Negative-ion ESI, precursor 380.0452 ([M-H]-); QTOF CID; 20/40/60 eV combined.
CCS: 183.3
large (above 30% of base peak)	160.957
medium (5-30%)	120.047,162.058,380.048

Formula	C18H17Cl2NO4
Smiles	O=C1CCc2ccc(OCC(O)COc3ccc(Cl)cc3Cl)cc2N1
